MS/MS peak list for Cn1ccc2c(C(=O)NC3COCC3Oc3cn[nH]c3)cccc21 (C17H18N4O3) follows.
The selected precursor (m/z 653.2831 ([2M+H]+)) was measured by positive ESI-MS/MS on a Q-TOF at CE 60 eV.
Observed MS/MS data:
HIGH [over 30%] | 158.061
MID [5 to 30%] | 132.082 130.066
LOW [up to 5%] | 227.115 191.061 159.070 135.056
CCS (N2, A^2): 237.3
